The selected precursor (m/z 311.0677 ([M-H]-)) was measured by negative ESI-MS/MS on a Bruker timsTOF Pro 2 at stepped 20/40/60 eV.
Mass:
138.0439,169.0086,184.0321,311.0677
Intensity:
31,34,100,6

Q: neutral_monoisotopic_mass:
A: 312.0744
Q: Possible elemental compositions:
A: C15H18FO2PS (+0.2 ppm), C14H14F2N2O2S (+1.8 ppm), C7H15F3N2O8 (-9.8 ppm); 71 CHNOPSFCl formulas within 10 ppm
Q: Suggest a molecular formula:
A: C14H14F2N2O2S
Q: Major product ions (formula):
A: 184.0321 C7H8N2O2S-; 138.0439 C6H6N2O2-
Q: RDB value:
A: 8
Q: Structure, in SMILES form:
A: C(SCc1ccc(F)c(F)c1)c1cc(=O)n(C)c(=O)n1C
